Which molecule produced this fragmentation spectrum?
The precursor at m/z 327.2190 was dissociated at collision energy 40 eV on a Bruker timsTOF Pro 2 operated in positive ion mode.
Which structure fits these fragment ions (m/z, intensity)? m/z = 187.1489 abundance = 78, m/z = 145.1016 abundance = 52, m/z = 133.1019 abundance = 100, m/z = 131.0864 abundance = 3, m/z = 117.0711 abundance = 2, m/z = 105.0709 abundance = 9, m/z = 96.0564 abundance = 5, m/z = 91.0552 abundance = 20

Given [M+H]+, one obtains M = 327.2190 - 1.0073 = 326.2117 Da.
19 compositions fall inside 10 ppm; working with C19H26N4O (+3.3 ppm; RDBE 9).
Peak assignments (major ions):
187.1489 C14H19+, loss of C5H8N4O
145.1016 C11H13+, loss of C8H14N4O
133.1019 C10H13+, loss of C9H14N4O
105.0709 C8H9+, loss of C11H18N4O
91.0552 C7H7+, loss of C12H20N4O; benzyl/tropylium
Structural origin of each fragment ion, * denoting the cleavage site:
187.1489 *C1(c2ccc(C(C)C)cc2)CCCC1
145.1016 *c1ccc(C2(*)CCCC2)cc1
The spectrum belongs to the C19H26N4O compound CC(C)c1ccc(C2(C(=O)NC(C)c3nc[nH]n3)CCCC2)cc1.
